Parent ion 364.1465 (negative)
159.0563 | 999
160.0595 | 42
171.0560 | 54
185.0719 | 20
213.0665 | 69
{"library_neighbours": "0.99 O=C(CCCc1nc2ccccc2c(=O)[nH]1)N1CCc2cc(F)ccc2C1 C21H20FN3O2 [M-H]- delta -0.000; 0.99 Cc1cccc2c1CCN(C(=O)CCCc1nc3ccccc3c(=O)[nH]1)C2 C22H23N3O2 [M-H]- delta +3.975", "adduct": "[M-H]-", "candidate_formulas": "C21H20FN3O2 (-0.5 ppm), C10H23ClF3N7O2 (-4.4 ppm), C13H27N5O3S2 (-4.8 ppm), C11H24ClN9OS (+6.8 ppm), C16H26ClF2N3S (+9.2 ppm); 67 CHNOPSFCl formulas within 10 ppm", "formula": "C21H20FN3O2", "groups": "amide, benzene ring, pyrimidine, aryl fluoride", "smiles": "O=C(CCCc1nc2ccccc2c(=O)[nH]1)N1CCc2ccc(F)cc2C1", "instrument": "Bruker timsTOF Pro 2", "collision_energy": "40 eV", "ccs": "187.2"}
